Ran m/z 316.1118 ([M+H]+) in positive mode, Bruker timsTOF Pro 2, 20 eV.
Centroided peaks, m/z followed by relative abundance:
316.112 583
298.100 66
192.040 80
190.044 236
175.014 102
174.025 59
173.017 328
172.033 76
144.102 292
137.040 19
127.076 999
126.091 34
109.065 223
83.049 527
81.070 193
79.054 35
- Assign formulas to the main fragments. 190.044 C8H10ClFNO+, 173.017 C8H7ClFO+, 144.102 C7H14NO2+, 127.076 C7H11O2+, 83.049 C5H7O+
- Product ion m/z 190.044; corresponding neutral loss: C7H10O2
- Which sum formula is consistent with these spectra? C15H19ClFNO3
- Substructure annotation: amide; alcohol; benzene ring; aryl fluoride; aryl chloride
- Structure, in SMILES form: O=C(CCC1CCOC1)NC(CO)c1ccc(Cl)c(F)c1
